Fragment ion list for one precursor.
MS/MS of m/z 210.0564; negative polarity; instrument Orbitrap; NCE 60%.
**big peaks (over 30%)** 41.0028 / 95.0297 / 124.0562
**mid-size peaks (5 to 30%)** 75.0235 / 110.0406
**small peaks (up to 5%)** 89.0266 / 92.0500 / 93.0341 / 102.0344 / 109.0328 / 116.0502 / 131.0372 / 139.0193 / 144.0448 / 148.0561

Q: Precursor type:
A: [M-H]-
Q: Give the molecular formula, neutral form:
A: C10H10FNO3
Q: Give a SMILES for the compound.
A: CC(=O)N(C)c1c(F)cccc1C(=O)O
Q: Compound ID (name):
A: 3-fluoro-2-(N-methylacetamido)benzoic acid
